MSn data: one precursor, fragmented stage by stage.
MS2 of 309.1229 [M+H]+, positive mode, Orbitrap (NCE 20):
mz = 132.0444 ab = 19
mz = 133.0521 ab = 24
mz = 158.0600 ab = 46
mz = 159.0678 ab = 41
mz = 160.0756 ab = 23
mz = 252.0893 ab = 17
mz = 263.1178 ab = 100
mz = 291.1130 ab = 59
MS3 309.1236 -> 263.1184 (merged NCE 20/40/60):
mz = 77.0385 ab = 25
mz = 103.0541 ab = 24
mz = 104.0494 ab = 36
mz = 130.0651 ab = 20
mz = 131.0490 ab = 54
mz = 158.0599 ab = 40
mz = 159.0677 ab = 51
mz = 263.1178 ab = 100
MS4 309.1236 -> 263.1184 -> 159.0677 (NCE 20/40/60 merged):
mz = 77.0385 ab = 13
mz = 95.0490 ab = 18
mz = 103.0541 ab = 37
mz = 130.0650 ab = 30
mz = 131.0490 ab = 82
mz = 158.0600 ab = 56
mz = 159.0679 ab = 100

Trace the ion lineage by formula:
C18H17N2O3+ -(CH2O2)-> C17H15N2O+ -(C7H6N)-> C10H9NO+
FORMULA	C18H16N2O3
SMILES	C#CCOc1ccccc1C=NNC(=O)C(O)c1ccccc1
